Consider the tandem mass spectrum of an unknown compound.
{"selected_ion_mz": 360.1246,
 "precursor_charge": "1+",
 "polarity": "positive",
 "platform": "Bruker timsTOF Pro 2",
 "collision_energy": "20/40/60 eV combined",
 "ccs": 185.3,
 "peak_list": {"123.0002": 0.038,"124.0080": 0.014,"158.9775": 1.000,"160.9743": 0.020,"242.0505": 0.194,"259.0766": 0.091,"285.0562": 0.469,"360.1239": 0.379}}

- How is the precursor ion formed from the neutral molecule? [M+H]+
- Identify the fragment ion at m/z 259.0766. C12H17Cl2N2+
- Proposed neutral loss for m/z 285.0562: C3H9NO
- Formula: C16H23Cl2N3O2
- Putative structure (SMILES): O=C(NCCCO)NC1CCN(Cc2ccc(Cl)c(Cl)c2)CC1
